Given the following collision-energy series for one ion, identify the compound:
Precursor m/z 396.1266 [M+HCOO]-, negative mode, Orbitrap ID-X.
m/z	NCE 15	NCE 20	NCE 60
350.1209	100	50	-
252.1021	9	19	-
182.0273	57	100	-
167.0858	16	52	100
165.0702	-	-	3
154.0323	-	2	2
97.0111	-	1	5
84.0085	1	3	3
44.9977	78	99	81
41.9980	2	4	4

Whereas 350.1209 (C21H20NO2S-) is the most intense fragment under gentle conditions, 167.0858 (C13H11-) prevails under harsh ones.
{"fragments": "350.1209 C21H20NO2S-, 252.1021 C16H14NO2-, 182.0273 C8H8NO2S-, 167.0858 C13H11-", "formula": "C21H21NO2S", "smiles": "c1(C(C(=O)NCC(O)c2sccc2C)c2ccccc2)ccccc1"}
